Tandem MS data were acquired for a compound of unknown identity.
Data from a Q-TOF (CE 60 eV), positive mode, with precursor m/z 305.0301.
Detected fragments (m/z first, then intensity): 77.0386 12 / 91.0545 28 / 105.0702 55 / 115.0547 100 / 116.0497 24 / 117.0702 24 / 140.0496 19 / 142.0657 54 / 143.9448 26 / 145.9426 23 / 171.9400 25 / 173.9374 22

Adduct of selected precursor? [M+H]+. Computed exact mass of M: 304.0211. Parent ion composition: C14H14BrN2O+. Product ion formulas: 143.9448 C4H3BrN+, 142.0657 C10H8N+, 115.0547 C9H7+, 105.0702 C8H9+, 91.0545 C7H7+. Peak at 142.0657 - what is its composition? C10H8N+. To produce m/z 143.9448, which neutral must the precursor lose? C10H11NO. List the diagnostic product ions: 91.0545 = benzyl/tropylium, 77.0386 = phenyl. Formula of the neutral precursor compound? C14H13BrN2O. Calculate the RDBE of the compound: 9. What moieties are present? amide; benzene ring; aryl bromide. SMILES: O=C(c1cc(Br)c[nH]1)N1CCc2ccccc2C1. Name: 2-(4-bromo-1H-pyrrole-2-carbonyl)-1,2,3,4-tetrahydroisoquinoline.
